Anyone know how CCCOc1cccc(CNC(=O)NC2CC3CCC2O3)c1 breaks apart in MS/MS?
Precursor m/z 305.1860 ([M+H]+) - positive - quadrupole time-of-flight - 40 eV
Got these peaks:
DOMINANT, > 30 %	114.092, 79.054, 97.065, 96.081
INTERMEDIATE, 5–30 %	149.097, 107.050, 77.039, 72.044, 70.065
MINOR, ≤ 5 %	67.054, 91.055, 69.070
